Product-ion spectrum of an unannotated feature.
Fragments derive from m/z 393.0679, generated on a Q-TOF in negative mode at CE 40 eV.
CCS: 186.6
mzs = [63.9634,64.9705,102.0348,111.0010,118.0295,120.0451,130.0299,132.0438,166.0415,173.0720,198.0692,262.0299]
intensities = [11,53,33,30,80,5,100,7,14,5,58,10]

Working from [M-H]-: M = 393.0679 + 1.0073 = 394.0752 Da.
Accurate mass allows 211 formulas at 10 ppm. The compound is C18H19ClN2O4S (-0.6 ppm, 10 rings plus double bonds).
Top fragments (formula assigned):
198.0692 C10H13ClNO-, loss of C8H5NO3S
130.0299 C8H4NO-, loss of C10H14ClNO3S
118.0295 C7H4NO-, loss of C11H14ClNO3S
102.0348 C7H4N-, loss of C11H14ClNO4S
64.9705 HO2S-, loss of C18H17ClN2O2
Record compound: 1-(1,2-benzoxazol-3-yl)-N-[(3-chlorophenyl)methyl]-N-(3-hydroxypropyl)methanesulfonamide [C18H19ClN2O4S] O=S(=O)(Cc1noc2ccccc12)N(CCCO)Cc1cccc(Cl)c1
